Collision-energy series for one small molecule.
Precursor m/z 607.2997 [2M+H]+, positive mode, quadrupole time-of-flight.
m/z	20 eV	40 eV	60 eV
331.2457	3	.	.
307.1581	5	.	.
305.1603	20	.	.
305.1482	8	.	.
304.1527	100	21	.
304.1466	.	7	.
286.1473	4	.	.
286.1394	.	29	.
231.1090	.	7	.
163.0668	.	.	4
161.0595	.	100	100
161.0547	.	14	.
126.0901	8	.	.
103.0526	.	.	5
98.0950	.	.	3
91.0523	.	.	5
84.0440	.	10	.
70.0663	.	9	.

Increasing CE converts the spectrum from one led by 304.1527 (C17H22NO4+) to one led by 161.0595 (C10H9O2+).
Assigned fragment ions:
304.1527 C17H22NO4+; 161.0595 C10H9O2+
Molecular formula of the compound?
C17H21NO4
Give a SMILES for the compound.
C1COCc2ccc(C(=O)N(CC(C)C(=O)O)C3CC3)cc21
